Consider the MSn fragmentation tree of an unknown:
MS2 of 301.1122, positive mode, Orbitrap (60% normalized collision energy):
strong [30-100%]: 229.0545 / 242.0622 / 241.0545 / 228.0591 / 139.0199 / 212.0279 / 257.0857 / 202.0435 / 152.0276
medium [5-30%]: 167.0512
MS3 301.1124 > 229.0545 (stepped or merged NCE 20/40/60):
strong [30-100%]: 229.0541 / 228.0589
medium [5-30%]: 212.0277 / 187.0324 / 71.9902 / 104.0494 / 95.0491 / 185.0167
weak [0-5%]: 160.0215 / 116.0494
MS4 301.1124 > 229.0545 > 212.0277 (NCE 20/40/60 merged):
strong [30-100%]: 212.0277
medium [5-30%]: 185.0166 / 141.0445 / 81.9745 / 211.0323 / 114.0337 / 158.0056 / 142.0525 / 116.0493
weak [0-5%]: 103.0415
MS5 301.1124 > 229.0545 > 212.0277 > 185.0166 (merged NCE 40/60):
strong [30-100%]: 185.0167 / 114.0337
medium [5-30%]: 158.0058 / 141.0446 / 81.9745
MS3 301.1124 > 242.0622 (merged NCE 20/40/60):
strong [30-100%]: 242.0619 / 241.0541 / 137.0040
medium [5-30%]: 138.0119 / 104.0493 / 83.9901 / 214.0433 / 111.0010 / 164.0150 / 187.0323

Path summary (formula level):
C15H17N4OS+ -(C4H8O)-> C11H9N4S+ -(H3N)-> C11H6N3S+ -(CHN)-> C10H5N2S+
- Which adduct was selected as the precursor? [M+H]+
- Elemental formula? C15H16N4OS
- Structure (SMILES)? CCN(CCO)c1ncnc2c(-c3ccccc3)nsc12
